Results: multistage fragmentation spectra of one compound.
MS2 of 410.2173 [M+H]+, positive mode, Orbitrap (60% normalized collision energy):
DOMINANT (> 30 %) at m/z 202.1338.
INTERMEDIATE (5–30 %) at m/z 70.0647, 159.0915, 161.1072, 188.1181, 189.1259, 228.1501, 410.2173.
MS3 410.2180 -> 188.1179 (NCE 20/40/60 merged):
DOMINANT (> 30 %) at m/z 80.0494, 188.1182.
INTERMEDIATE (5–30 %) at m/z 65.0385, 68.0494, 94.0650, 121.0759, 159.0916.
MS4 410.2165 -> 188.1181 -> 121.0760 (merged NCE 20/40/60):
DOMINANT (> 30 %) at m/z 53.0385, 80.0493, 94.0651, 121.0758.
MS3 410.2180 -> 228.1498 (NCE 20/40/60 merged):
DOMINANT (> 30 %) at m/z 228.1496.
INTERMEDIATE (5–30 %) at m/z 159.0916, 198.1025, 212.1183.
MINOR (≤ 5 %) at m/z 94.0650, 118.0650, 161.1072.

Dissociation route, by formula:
C20H27F3N5O+ -(C9H13F3N2O)-> C11H14N3+ -(C4H5N)-> C7H9N2+
C20H27F3N5O+ -(C6H9F3N2O)-> C14H18N3+
FORMULA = C20H26F3N5O
SMILES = c1(C2CC2)nc2c(c(N3CCN(C4CCN(CC(F)(F)F)C4=O)CC3)n1)CCC2
